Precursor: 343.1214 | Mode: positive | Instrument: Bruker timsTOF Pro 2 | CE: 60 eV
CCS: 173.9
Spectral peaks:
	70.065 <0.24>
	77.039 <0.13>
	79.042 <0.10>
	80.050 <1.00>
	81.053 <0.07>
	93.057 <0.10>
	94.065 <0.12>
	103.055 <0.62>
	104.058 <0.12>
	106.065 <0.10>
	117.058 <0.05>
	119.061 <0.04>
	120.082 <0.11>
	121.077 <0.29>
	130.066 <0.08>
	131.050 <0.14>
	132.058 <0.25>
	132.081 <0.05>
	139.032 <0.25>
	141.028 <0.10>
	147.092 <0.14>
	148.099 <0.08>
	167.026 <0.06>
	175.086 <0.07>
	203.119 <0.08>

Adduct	[M+H]+
Formula	C19H19ClN2O2
Smiles	O=C(C1COc2ccc(Cl)cc2C1)N1CCCC1c1ccncc1
